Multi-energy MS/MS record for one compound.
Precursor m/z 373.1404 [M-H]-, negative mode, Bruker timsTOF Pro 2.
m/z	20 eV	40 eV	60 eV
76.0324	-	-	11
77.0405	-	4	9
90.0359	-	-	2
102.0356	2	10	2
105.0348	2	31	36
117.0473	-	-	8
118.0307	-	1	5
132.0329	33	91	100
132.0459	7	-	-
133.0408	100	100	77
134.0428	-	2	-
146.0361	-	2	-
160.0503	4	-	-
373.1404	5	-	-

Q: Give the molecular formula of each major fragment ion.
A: 76.0324 C6H4-
Q: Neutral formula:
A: C20H18N6O2
Q: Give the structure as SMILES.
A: c1cccc(CNC(=O)Cn2nnc3ccccc3c2=O)c1Cn1cccn1
Q: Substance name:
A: 2-(4-oxo-3,4-dihydro-1,2,3-benzotriazin-3-yl)-N-({2-[(1H-pyrazol-1-yl)methyl]phenyl}methyl)acetamide
